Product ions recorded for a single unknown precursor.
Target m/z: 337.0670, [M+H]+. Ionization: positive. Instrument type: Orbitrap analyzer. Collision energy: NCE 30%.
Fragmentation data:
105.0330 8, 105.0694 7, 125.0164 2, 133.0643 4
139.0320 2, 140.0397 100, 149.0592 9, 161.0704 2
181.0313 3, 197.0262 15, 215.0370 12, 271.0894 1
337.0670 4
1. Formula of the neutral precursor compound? C15H16N2O3S2
2. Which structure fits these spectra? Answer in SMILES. CSc1ccc(NS(=O)(=O)c2cccc3c2OCCC3)nc1
